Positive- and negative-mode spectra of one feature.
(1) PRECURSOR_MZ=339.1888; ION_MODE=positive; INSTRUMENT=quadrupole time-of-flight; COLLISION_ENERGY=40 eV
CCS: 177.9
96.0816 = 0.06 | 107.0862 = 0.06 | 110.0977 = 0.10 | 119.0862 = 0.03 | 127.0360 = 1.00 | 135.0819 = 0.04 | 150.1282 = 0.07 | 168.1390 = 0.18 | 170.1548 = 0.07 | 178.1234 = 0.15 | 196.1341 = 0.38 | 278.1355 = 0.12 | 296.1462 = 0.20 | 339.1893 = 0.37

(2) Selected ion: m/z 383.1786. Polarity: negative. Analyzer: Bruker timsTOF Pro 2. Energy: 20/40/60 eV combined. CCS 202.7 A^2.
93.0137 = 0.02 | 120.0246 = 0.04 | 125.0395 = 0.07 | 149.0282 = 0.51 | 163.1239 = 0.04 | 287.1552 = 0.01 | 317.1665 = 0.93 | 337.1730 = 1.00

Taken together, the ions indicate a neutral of 338.1815 from 339.1888 as [M+H]+; 338.1804 from 383.1786 as [M+HCOO]-.
FORMULA: C18H24F2N2O2
FRAGMENTS: from the [M+H]+ precursor, 296.1462 C16H20F2NO2+, 278.1355 C16H18F2NO+, 196.1341 C11H18NO2+, 168.1390 C10H18NO+, 127.0360 C7H5F2+
SMILES: CN1CCC(C2OCCC2C(=O)NCc2ccc(F)cc2F)CC1
